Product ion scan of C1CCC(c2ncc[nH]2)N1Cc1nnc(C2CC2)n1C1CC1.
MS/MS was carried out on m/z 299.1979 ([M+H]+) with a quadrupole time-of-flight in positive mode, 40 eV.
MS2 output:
121.0764, int 999 = C7H9N2+
162.1031, int 954 = C9H12N3+
150.1030, int 638 = C8H12N3+
69.0450, int 260 = C3H5N2+
82.0655, int 217 = C5H8N+
119.0608, int 149 = C7H7N2+
134.0720, int 81 = C7H8N3+
94.0655, int 58 = C6H8N+
93.0450, int 52 = C5H5N2+
106.0529, int 39 = C6H6N2+
108.0678, int 38 = C6H8N2+
231.1617, int 37 = C13H19N4+
147.0788, int 33 = C8H9N3+
107.0605, int 32 = C6H7N2+
68.0498, int 32 = C4H6N+
109.0764, int 26 = C6H9N2+
133.0760, int 23 = C8H9N2+
CCS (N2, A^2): 173.0
